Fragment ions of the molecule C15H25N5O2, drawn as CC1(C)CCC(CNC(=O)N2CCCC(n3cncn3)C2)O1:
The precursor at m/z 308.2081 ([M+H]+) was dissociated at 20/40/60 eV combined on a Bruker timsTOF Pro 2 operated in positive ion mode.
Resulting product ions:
308.207 999
245.038 39
239.177 317
179.094 358
153.114 348
95.085 40
84.081 335
CCS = 167.4
